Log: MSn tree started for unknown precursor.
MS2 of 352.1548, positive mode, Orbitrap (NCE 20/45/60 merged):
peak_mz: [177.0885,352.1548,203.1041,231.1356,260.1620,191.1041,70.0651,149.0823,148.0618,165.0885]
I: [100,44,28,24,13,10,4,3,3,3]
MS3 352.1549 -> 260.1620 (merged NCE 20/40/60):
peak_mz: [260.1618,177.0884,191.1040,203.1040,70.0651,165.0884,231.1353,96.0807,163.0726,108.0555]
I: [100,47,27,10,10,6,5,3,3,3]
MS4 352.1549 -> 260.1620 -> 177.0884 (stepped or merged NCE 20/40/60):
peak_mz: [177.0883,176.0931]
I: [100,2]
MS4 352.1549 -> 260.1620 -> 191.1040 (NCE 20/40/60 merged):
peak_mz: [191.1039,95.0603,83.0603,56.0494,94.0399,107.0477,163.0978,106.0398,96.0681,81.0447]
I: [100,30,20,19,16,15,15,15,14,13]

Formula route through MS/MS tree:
C14H22N7O2S+ -(C2H4O2S)-> C12H18N7+ -(C5H9N)-> C7H9N6+
C14H22N7O2S+ -(C2H4O2S)-> C12H18N7+ -(C4H7N)-> C8H11N6+
1. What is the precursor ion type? [M+H]+
2. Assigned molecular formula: C14H21N7O2S
3. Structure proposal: c1(N2CCC(N3CCCS3(=O)=O)CC2)nnc(-c2ccn[nH]2)n1C
